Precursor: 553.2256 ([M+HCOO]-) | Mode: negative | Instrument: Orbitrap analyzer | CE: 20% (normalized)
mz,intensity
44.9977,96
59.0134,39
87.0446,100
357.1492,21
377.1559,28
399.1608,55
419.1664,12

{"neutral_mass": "508.2273", "formula": "C27H34F2O7", "diagnostic_ions": "59.0134 = acetate or sugar cross-ring ion", "class": "Pregnane steroids", "smiles": "CCCC(=O)OC1(C(=O)COC(C)=O)CCC2C3CC(F)C4=CC(=O)C=CC4(C)C3(F)C(O)CC21C", "name": "difluprednate"}
